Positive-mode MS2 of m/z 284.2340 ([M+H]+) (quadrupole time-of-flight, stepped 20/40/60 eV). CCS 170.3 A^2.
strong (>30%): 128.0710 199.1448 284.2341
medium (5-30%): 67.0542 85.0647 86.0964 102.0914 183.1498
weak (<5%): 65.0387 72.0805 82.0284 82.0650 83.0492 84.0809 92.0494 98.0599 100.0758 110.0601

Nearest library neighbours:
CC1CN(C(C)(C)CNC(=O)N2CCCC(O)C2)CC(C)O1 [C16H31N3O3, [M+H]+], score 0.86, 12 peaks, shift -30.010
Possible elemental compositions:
C15H29N3O2 (+2.6 ppm), C8H26FN9O (+8.1 ppm)
Molecular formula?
C15H29N3O2
Neutral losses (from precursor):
C5H11N (piperidine) to 199.1448
What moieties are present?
alcohol; tertiary amine; urea; piperidine; pyrrolidine
What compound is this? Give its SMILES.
CC(C)(CNC(=O)N1CCC(CO)C1)N1CCCCC1
